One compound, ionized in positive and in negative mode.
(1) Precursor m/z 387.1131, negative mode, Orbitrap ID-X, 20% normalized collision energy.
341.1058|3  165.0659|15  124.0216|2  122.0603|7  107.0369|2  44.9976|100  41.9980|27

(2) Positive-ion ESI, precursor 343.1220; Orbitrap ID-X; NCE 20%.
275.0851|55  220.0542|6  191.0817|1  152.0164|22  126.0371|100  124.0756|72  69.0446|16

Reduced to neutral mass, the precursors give 342.1149 from 387.1131 as [M+HCOO]-; 342.1147 from 343.1220 as [M+H]+.
formula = C17H18N4O2S
fragments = from the [M+HCOO]- precursor, 41.9980 CNO-
smiles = COc1ccccc1NC(=O)NCC(c1cccs1)n1cccn1
